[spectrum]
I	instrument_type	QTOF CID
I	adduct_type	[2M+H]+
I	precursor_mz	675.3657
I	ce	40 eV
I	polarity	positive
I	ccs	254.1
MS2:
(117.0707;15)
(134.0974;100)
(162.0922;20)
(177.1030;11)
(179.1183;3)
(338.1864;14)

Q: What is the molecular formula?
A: C20H23N3O2
Q: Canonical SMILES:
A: CC(=O)Nc1cccc(C(C)NC(=O)NC2Cc3ccccc3C2)c1
